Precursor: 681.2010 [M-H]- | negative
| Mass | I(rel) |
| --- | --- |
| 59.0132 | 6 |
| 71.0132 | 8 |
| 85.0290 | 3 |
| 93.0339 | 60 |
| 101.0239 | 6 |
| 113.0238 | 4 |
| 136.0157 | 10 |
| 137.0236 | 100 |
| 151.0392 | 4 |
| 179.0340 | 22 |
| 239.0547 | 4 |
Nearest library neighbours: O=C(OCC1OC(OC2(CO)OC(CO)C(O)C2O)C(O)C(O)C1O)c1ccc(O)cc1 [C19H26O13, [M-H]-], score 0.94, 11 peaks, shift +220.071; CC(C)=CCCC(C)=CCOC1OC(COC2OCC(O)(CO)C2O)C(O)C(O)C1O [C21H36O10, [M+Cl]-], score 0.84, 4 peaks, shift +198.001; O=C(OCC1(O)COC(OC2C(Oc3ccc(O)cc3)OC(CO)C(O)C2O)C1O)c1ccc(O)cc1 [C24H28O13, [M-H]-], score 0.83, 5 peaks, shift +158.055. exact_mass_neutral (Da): 682.2109. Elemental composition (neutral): C31H38O17. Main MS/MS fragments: 179.0340 C9H7O4-; 137.0236 C7H5O3-; 136.0157 C7H4O3-; 93.0339 C6H5O-; 71.0132 C3H3O2-. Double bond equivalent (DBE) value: 13. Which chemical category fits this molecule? Phenylpropanoids and polyketides > Cinnamic acids and derivatives > Hydroxycinnamic acids and derivatives. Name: Tenuifoliside A. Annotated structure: COc1cc(C=CC(=O)OC2C(O)C(CO)OC2(CO)OC2OC(COC(=O)c3ccc(O)cc3)C(O)C(O)C2O)cc(OC)c1OC. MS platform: Orbitrap ID-X. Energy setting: NCE 60.
